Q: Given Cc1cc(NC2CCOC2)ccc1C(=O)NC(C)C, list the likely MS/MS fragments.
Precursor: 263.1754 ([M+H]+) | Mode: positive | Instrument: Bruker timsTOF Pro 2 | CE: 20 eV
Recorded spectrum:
#Ion m/z	RA	Ion
71.0498	23	C4H7O+
108.0814	66	C7H10N+
132.0811	22	C9H10N+
150.0919	96	C9H12NO+
160.1125	36	C11H14N+
178.1232	257	C11H16NO+
204.1024	999	C12H14NO2+
221.1288	38	C12H17N2O2+
263.1759	990	C15H23N2O2+
CCS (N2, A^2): 169.0
